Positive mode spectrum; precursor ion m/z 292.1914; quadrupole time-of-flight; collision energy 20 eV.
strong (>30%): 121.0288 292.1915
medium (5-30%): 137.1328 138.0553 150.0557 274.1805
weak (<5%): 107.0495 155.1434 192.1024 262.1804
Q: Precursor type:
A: [M+H]+
Q: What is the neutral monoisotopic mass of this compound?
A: 291.1834
Q: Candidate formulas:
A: C10H25N7OS (0.0 ppm), C14H26FNO4 (-1.6 ppm), C17H25NO3 (+2.3 ppm), C10H22FN7O2 (+7.6 ppm), C14H29NO3S (-9.2 ppm); 9 CHNOPSFCl formulas within 10 ppm
Q: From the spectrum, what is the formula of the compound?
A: C17H25NO3
Q: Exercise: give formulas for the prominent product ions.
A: 138.0553 C7H8NO2+, 137.1328 C10H17+, 121.0288 C7H5O2+
Q: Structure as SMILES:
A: CC(C)(CNC(=O)c1cccc(O)c1)CC1CCOCC1
